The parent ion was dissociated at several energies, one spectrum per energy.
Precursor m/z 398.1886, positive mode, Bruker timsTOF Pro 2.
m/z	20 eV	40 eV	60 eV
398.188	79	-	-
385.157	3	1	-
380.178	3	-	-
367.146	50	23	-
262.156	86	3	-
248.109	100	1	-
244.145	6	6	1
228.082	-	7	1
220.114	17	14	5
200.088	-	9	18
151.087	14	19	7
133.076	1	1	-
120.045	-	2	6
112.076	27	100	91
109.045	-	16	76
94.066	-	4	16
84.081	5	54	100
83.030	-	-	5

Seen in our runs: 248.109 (C14H15FNO2+) tops the low-energy scan, 84.081 (C5H10N+) tops the high-energy scan.
Identify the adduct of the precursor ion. [M+H]+
Annotate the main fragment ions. 367.146 C21H20FN2O3+, 248.109 C14H15FNO2+, 220.114 C13H15FNO+, 200.088 C13H11FN+, 151.087 C8H11N2O+, 112.076 C6H10NO+, 109.045 C7H6F+, 84.081 C5H10N+
Formula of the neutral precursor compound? C22H24FN3O3
SMILES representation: CNC(=O)c1cccc(NC(=O)C2CCCN(C(=O)Cc3ccc(F)cc3)C2)c1
